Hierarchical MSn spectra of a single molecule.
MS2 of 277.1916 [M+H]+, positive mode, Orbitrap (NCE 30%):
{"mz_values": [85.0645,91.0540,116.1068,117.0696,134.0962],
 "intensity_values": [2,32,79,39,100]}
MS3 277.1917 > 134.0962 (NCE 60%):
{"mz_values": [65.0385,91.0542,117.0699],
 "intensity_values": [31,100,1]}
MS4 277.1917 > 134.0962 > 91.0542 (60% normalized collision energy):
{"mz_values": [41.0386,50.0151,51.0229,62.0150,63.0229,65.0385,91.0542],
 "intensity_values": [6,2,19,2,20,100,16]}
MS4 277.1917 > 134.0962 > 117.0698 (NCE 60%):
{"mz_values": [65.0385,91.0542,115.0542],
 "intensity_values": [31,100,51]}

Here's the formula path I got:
C16H25N2O2+ -(C7H13NO2)-> C9H12N+ -(C2H5N)-> C7H7+
C16H25N2O2+ -(C7H13NO2)-> C9H12N+ -(H3N)-> C9H9+
formula	C16H24N2O2
smiles	CN(C(=O)C(N)CCc1ccccc1)C1CCOCC1
